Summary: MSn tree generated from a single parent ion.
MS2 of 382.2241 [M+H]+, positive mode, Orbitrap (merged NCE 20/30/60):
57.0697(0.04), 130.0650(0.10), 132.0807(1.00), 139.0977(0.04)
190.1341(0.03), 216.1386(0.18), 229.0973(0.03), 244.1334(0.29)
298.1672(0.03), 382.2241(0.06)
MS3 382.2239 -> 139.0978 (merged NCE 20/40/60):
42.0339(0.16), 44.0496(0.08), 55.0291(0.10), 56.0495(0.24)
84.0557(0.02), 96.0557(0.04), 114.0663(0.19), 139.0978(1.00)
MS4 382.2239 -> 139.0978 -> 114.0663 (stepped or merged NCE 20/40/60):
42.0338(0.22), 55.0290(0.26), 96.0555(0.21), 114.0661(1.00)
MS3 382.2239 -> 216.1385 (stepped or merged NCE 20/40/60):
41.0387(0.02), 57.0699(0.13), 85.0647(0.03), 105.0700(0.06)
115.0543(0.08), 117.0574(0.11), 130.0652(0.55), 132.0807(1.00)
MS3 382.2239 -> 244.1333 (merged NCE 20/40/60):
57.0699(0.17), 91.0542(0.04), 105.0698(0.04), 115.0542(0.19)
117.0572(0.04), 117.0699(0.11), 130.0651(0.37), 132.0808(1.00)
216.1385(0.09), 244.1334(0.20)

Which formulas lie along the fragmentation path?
C21H28N5O2+ -(C15H17NO2)-> C6H11N4+
C21H28N5O2+ -(C7H10N4O)-> C14H18NO+
C21H28N5O2+ -(C6H10N4)-> C15H18NO2+
Molecular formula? C21H27N5O2
Structural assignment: c12nnc(C)n1CCN(C(=O)C1Cc3ccccc3CN1C(=O)CC(C)C)C2
